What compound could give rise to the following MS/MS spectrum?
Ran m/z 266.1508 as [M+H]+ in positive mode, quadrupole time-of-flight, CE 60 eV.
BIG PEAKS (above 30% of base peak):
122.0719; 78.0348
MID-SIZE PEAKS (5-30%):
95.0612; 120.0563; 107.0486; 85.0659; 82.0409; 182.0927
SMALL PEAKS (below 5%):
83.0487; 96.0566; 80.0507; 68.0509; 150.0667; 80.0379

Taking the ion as [M+H]+, the neutral mass is 266.1508 - 1.0073 = 265.1435 Da.
Against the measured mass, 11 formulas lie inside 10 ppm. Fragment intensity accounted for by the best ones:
C10H20FN3O4 -1.0 ppm, 90%
C11H24NO4P -2.9 ppm, 80%
C13H19N3O3 +3.3 ppm, 100%
C11H16FN7 -6.0 ppm, 92%
Unlike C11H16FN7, C13H19N3O3 can explain m/z 85.0659, namely as C5H9O+.
Most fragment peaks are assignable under C13H19N3O3, so it is kept (+3.3 ppm, RDBE 6).
How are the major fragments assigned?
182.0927 C8H12N3O2+, loss of C5H8O
122.0719 C6H8N3+, loss of C7H12O3
120.0563 C6H6N3+, loss of C7H14O3
96.0566 C4H6N3+, loss of C9H14O3
85.0659 C5H9O+, loss of C8H11N3O2
83.0487 C5H7O+, loss of C8H13N3O2
82.0409 C3H4N3+, loss of C10H16O3
Observed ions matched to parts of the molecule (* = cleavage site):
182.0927 *c1nnc2n1CCC(C(=O)OC)C2
122.0719 *c1nnc2n1CCC(*)C2
120.0563 *c1nnc2n1CCC(*)C2
85.0659 *C1(C)CCCO1
We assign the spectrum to methyl 3-(2-methyloxolan-2-yl)-5H,6H,7H,8H-[1,2,4]triazolo[4,3-a]pyridine-7-carboxylate, formula C13H19N3O3, SMILES COC(=O)C1CCn2c(nnc2C2(C)CCCO2)C1.
